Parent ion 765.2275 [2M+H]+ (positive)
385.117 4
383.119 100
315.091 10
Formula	C19H18N4O3S
Instrument	Bruker timsTOF Pro 2
Collision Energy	20/40/60 eV combined
Ccs	256.4
